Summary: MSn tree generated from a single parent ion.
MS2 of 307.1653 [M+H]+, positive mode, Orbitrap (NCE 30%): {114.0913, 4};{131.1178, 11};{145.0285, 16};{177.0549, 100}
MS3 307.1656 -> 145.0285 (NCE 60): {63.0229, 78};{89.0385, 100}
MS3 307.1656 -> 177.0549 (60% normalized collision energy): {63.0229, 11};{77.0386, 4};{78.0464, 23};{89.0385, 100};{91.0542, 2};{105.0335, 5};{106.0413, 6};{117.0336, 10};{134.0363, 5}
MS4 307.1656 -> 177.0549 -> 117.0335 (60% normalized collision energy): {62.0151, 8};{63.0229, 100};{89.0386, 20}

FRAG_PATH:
C16H23N2O4+ -(C7H18N2O2)-> C9H5O2+
C16H23N2O4+ -(C6H14N2O)-> C10H9O3+ -(C2H4O2)-> C8H5O+
{"formula": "C16H22N2O4", "smiles": "COc1cc(C=CC(=O)NCCCCNC(C)=O)ccc1O"}
